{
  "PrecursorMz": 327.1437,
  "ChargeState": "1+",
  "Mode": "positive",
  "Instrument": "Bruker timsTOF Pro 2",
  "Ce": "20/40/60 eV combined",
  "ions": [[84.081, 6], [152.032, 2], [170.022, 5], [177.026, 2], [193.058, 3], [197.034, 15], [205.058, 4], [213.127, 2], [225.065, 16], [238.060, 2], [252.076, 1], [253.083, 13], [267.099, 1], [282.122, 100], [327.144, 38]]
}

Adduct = [M+H]+
Formula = C15H17F3N4O
Groups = amide; tertiary amine; aniline nitrogen; nitrile; benzene ring; piperazine; trifluoromethyl
Smiles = CC(C(N)=O)N1CCN(c2cc(C#N)ccc2C(F)(F)F)CC1
Name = 2-{4-[5-cyano-2-(trifluoromethyl)phenyl]piperazin-1-yl}propanamide
